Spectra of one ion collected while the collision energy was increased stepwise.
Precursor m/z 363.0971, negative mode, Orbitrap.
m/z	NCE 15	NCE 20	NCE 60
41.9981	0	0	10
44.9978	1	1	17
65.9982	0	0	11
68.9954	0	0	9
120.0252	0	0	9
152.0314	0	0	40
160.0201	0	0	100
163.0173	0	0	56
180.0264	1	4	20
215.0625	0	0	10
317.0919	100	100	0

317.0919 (C14H13F4N2O2-) is most intense at low collision energy but is overtaken by 160.0201 (C9H3FNO-) at high collision energy.
Precursor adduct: [M+HCOO]-. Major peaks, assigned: 317.0919 C14H13F4N2O2-; 180.0264 C9H4F2NO-; 163.0173 C7H3F4-; 160.0201 C9H3FNO-; 152.0314 C8H4F2N-; 65.9982 C3NO-; 41.9981 CNO-. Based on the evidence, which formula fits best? C14H14F4N2O2. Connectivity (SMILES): C1(=O)CCCC(C(=O)NCc2ccc(F)cc2C(F)(F)F)N1.
